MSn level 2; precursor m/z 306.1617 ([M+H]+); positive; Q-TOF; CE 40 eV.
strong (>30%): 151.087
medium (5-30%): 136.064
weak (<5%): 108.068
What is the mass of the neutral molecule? 305.1540
From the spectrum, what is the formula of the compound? C16H20FN3O2
Which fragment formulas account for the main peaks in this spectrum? 136.064 C7H8N2O+
Loss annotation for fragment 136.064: C9H13FNO
SMILES: COc1cc(F)ccc1N(C)C(=O)c1cc(C(C)C)n(C)n1
